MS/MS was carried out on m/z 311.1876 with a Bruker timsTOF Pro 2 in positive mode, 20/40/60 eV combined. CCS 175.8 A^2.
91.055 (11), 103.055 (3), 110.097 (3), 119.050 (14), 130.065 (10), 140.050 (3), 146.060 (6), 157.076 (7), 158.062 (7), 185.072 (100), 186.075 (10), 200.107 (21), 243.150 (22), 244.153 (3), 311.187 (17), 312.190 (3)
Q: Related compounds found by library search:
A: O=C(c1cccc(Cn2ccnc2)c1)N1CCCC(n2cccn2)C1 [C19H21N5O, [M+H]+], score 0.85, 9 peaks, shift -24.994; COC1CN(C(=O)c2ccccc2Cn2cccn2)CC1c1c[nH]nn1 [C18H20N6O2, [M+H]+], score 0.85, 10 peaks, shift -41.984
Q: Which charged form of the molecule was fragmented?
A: [M+H]+
Q: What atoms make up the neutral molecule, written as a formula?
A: C18H22N4O
Q: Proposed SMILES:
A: CN1CC2(CCN(C(=O)c3ccccc3Cn3cccn3)C2)C1
